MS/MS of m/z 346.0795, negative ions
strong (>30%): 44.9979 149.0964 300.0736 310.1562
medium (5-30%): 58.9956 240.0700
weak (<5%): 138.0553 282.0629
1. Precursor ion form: [M+HCOO]-
2. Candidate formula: C13H19NO3S2
3. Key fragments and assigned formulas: 300.0736 C13H18NO3S2-, 240.0700 C11H14NO3S-, 58.9956 C2H3S-
4. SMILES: c1(C(=O)NCC2(O)CSCCSC2)cc(C)oc1C
5. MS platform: Orbitrap ID-X
6. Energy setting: stepped or merged NCE 15/20/60
